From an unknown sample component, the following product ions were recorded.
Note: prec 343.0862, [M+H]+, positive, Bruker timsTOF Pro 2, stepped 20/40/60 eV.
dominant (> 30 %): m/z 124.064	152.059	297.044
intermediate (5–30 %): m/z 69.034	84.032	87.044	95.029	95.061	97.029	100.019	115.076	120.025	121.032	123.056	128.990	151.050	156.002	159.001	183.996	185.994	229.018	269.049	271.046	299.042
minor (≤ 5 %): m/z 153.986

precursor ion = C15H17ClFN2O4+
fragments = 297.044 C13H11ClFN2O3+; 269.049 C12H11ClFN2O2+; 151.050 C7H7N2O2+; 124.064 C6H8N2O+; 97.029 C5H5O2+; 95.061 C5H7N2+; 87.044 C4H7O2+; 69.034 C4H5O+
neutral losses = C2H6O (ethanol) to 297.044; C3H6O2 (C3H6O2 (methyl acetate or propionic acid)) to 269.049
formula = C15H16ClFN2O4
groups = benzene ring, aryl fluoride, aryl chloride
smiles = CCOC1(c2nnc(COc3ccc(F)cc3Cl)o2)CCOC1
